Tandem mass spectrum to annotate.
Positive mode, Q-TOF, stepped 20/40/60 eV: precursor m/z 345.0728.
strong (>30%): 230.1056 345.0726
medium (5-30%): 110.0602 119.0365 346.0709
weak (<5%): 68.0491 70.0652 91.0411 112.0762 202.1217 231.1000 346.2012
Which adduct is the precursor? [M+H]+
Determine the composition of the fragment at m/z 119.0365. C7H5NO+
Molecular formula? C14H14F2N2O4S
Ring/double-bond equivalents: 8
Functional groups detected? amide, sulfone, benzene ring
Structure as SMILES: Cc1noc(C)c1CC(=O)Nc1ccc(S(=O)(=O)C(F)F)cc1
